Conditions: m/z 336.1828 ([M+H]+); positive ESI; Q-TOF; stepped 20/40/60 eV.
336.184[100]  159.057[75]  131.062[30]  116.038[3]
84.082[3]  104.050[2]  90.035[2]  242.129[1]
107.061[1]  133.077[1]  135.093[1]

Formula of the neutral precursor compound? C19H21N5O. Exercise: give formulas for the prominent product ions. 159.057 C9H7N2O+; 131.062 C8H7N2+. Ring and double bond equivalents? 12. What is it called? 1-methyl-5-[4-(pyridin-4-yl)-1,4-diazepane-1-carbonyl]-1H-1,3-benzodiazole. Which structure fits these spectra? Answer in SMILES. Cn1cnc2cc(C(=O)N3CCCN(c4ccncc4)CC3)ccc21.
